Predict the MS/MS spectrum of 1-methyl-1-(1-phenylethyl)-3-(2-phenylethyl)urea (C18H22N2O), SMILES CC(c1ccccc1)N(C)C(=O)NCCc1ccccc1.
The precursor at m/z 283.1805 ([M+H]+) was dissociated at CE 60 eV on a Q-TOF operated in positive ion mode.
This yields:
INTENSE [30-100%]: 105.0706 [C8H9+]; 103.0549 [C8H7+]; 79.0545 [C6H7+]; 77.0389 [C6H5+]
